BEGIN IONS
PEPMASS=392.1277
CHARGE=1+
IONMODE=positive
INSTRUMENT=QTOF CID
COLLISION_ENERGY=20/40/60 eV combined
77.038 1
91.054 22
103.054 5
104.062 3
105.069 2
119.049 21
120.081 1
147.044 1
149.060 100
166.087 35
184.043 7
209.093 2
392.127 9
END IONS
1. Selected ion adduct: [M+H]+
2. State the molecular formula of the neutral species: C18H21N3O5S
3. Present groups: sulfonamide, urea, benzene ring
4. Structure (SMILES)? C(CNC(=O)NC(C)c1cccc(S(N)(=O)=O)c1)c1ccc2c(c1)OCO2
